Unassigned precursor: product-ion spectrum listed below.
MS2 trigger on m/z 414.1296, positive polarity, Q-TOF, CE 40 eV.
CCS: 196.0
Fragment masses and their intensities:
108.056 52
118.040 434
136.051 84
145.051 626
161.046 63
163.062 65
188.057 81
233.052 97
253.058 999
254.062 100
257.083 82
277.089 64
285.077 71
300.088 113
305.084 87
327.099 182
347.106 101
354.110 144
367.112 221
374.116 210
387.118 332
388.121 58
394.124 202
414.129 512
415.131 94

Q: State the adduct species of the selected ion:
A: [M+H]+
Q: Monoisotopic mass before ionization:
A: 413.1212
Q: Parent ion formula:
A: C19H15F3N7O+
Q: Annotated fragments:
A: 374.116 C19H13FN7O+; 253.058 C12H8F3N2O+; 145.051 C7H5N4+
Q: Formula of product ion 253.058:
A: C12H8F3N2O+
Q: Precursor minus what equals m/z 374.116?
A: F2H2
Q: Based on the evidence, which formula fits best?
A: C19H14F3N7O
Q: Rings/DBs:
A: 15
Q: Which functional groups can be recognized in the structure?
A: amide, benzene ring, pyridine, pyrazole, trifluoromethyl
Q: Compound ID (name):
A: 1-(3-methylphenyl)-N-[6-(2H-1,2,3-triazol-2-yl)pyridin-3-yl]-5-(trifluoromethyl)-1H-pyrazole-4-carboxamide
Q: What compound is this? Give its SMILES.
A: Cc1cccc(-n2ncc(C(=O)Nc3ccc(-n4nccn4)nc3)c2C(F)(F)F)c1
